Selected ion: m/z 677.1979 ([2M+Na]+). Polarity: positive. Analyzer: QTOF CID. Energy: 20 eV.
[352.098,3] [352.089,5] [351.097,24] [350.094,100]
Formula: C17H17N3O2S
